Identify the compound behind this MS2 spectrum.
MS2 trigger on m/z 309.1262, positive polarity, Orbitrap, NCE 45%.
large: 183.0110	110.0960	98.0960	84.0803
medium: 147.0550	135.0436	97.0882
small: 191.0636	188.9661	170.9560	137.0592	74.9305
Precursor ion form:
[M+H]+
Which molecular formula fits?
C15H20N2O3S
What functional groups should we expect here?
tertiary amine, sulfonamide, benzene ring, pyrrolidine
Annotation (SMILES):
C1(N2CCCC2)CN(S(=O)(=O)c2ccc3c(c2)CCO3)C1
